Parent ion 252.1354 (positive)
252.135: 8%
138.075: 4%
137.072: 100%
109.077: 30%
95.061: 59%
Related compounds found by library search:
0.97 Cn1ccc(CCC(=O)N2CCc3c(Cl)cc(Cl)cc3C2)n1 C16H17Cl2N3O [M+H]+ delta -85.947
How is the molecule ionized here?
[M+H]+
Molecule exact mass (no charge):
251.1270
Predicted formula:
C12H17N3O3
Fragment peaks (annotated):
137.072 C7H9N2O+; 109.077 C6H9N2+; 95.061 C5H7N2+
Annotated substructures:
carboxylic acid, amide, pyrrolidine, pyrazole
Write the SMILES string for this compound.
Cn1ccc(CCC(=O)N2CCCC2C(=O)O)n1
Which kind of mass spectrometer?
Bruker timsTOF Pro 2
Energy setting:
stepped 20/40/60 eV
